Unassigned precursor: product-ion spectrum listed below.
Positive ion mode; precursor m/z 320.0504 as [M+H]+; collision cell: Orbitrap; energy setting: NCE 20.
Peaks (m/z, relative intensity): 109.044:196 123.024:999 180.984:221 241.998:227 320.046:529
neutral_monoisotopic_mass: 319.0427. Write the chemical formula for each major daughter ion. 123.024 C7H4FO+, 109.044 C7H6F+. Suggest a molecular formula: C14H10FN3O3S. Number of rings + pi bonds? 11. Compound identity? 1-(4-fluorophenyl)-2-{[5-(5-methyl-1,2-oxazol-3-yl)-1,3,4-oxadiazol-2-yl]sulfanyl}ethanone. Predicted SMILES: Cc1cc(-c2nnc(SCC(=O)c3ccc(F)cc3)o2)no1.
